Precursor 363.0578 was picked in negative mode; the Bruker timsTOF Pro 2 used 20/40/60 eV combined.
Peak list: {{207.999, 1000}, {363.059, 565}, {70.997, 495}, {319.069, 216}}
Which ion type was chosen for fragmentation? [M-H]-. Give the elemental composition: C17H17ClN2O3S. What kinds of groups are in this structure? carboxylic acid; amide; benzene ring; piperidine; thiazole; aryl chloride. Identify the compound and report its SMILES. Cc1nc(-c2ccc(Cl)cc2)sc1C(=O)N1CCCC(C(=O)O)C1.
